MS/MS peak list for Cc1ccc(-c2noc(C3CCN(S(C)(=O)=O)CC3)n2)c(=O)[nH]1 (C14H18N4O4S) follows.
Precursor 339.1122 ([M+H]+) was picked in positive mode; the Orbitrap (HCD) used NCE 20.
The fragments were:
150.066=100  162.058=76  339.112=45  190.053=10  108.011=4  84.081=2  208.064=2
